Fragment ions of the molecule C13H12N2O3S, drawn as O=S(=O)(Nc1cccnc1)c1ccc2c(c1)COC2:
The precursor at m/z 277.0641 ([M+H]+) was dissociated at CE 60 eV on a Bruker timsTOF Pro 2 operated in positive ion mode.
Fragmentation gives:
67.0431,22; 93.0457,49; 94.0536,100; 128.0632,2
Ion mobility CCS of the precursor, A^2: 167.3
